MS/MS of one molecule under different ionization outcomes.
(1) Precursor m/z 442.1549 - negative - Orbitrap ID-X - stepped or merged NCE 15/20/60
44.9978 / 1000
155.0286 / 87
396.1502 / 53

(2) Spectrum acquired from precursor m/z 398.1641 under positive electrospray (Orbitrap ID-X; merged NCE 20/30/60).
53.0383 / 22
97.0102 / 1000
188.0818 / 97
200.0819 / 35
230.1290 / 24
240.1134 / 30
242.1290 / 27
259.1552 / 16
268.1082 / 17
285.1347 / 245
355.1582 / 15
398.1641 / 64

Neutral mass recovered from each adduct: 397.1567 from 442.1549 as [M+HCOO]-; 397.1568 from 398.1641 as [M+H]+.
formula	C20H23N5O2S
fragments	from the [M+HCOO]- precursor, 396.1502 C20H22N5O2S-; 155.0286 C6H7N2OS-
smiles	Cn1nc(C2CCCN(C(=O)NCc3cccs3)C2)n(-c2ccccc2)c1=O
